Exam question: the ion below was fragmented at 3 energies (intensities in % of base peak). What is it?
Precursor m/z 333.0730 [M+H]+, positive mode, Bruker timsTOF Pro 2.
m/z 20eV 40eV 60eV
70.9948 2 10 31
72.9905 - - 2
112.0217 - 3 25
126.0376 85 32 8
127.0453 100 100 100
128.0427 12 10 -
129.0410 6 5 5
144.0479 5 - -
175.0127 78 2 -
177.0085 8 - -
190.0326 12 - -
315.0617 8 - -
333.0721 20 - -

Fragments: 190.0326 C10H8NOS+, 175.0127 C6H9NOS2+, 127.0453 C6H9NS+, 126.0376 C6H8NS+, 112.0217 C5H6NS+
Formula: C16H16N2O2S2
Smiles: CCc1nc(CS(=O)Cc2cc(-c3ccccc3)no2)cs1
